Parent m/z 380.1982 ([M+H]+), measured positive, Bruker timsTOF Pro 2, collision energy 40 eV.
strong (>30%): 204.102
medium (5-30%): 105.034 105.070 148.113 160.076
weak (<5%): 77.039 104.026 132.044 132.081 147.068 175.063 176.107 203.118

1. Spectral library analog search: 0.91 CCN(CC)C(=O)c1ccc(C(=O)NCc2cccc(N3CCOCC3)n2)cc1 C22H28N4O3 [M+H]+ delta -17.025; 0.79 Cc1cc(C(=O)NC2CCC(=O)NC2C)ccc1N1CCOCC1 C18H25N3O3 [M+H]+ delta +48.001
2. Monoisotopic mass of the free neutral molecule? 379.1896
3. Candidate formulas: C20H22FN7 (-3.0 ppm), C22H25N3O3 (+3.5 ppm), C19H29ClF3NO (+5.1 ppm), C10H25F4N9S (+5.1 ppm), C15H22FN9O2 (+7.6 ppm); 57 CHNOPSFCl formulas within 10 ppm
4. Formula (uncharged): C22H25N3O3
5. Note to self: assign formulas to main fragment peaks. 204.102 C12H14NO2+; 160.076 C10H10NO+; 148.113 C10H14N+; 105.070 C8H9+; 105.034 C7H5O+
6. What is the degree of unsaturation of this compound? 12
7. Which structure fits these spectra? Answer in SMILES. CCN(CC)C(=O)c1ccc(C(=O)NC2CCN(c3ccccc3)C2=O)cc1
8. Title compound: N1,N1-diethyl-N4-(2-oxo-1-phenylpyrrolidin-3-yl)benzene-1,4-dicarboxamide
